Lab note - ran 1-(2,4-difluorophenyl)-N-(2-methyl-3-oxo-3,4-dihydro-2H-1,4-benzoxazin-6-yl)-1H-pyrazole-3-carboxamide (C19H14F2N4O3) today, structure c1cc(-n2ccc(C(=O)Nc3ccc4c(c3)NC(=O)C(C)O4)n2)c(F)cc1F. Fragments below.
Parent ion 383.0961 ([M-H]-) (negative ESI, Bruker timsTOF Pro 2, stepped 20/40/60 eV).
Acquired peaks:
mass	int
128.032	45
139.031	59
152.031	35
159.037	686
175.052	43
179.043	183
203.047	51
327.071	56
355.101	45
383.097	999
Ion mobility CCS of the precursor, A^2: 196.8
